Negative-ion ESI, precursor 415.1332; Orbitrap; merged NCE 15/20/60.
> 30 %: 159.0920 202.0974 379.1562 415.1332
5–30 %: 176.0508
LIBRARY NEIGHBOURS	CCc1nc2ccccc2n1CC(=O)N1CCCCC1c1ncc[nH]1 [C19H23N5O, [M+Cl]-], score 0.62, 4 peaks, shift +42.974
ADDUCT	[M+Cl]-
FORMULA	C21H21FN4O2
NEUTRAL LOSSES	ClH (hydrogen chloride) to 379.1562
SMILES	O=C(NCCc1c[nH]c2ccccc12)NC1CC(=O)N(c2ccc(F)cc2)C1
